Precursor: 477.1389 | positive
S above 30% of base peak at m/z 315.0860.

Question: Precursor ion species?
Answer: [M+H]+
Question: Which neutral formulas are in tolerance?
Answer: C23H24O11 (-0.5 ppm), C11H24F4N6O8S (+0.8 ppm), C18H23F6N2O4P (+3.5 ppm), C17H26ClN6O6P (-5.0 ppm); 195 CHNOPSFCl formulas within 5 ppm
Question: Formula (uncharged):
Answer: C23H24O11
Question: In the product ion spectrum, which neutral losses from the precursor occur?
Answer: C6H10O5 (an anhydrohexose) to 315.0860
Question: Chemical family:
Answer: Phenylpropanoids and polyketides > Flavonoids
Question: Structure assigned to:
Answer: linaroside
Question: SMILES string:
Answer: COc1ccc(-c2cc(=O)c3c(O)c(OC)c(OC4OC(CO)C(O)C(O)C4O)cc3o2)cc1
Question: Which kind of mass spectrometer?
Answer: Orbitrap ID-X
Question: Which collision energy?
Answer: 20% (normalized)
